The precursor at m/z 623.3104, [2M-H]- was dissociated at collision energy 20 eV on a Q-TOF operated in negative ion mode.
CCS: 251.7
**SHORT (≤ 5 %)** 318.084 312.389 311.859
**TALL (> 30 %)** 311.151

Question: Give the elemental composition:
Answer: C17H20N4O2
Question: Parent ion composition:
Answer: C34H39N8O4-
